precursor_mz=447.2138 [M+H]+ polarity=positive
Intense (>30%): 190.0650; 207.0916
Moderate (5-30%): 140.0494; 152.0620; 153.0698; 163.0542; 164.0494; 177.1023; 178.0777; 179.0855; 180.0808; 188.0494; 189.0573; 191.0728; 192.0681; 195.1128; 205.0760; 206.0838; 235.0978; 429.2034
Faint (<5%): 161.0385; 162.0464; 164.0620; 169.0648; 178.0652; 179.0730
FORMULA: C24H26N6O3
FRAGMENTS: 429.2034 C24H25N6O2+, 235.0978 C14H11N4+, 207.0916 C14H11N2+, 206.0838 C14H10N2+, 205.0760 C14H9N2+, 163.0542 C13H7+, 153.0698 C12H9+, 152.0620 C12H8+
SMILES: CCCc1nc(C(C)(C)O)c(C(=O)O)n1Cc1ccc(-c2ccccc2-c2nn[nH]n2)cc1
NAME: Olmesartan
INSTRUMENT: Orbitrap ID-X, MSn scans merged into one pseudo-MS2
COLLISION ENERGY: merged NCE 15/20/40/60
